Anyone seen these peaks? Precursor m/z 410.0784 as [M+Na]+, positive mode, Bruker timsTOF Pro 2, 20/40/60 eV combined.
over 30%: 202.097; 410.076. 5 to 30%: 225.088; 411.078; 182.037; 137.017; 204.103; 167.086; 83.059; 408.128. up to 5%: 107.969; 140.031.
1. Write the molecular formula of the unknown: C18H17N3O5S
2. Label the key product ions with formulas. 202.097 C11H12N3O+
3. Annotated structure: Cc1c(NS(=O)(=O)c2ccc(C(=O)O)cc2)c(=O)n(-c2ccccc2)n1C
